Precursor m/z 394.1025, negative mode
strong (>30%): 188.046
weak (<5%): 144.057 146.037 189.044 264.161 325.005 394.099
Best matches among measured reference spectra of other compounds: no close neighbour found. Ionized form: [M+HCOO]-. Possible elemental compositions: C17H14F3N3O2 (+1.4 ppm), C10H11F4N9O (+5.8 ppm), C19H21ClFNS (-7.0 ppm), C16H20N3O2PS (+8.3 ppm), C15H16FN5O2S (+9.8 ppm); 89 CHNOPSFCl formulas within 10 ppm. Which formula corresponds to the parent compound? C17H14F3N3O2. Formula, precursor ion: C18H15F3N3O4-. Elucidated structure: O=c1c2ccncc2ncn1CC(O)Cc1ccccc1C(F)(F)F. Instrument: Bruker timsTOF Pro 2. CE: 20 eV. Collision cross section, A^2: 185.5.
